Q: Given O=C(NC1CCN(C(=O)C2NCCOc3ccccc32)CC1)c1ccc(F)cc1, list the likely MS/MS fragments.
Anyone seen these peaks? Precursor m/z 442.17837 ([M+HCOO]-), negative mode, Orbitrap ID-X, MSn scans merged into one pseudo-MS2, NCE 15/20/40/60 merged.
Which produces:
Ion m/z:
396.17284 44.99769 221.10935 95.02983 41.99808 70.02940 93.03410
intensity:
999 398 305 126 78 37 24
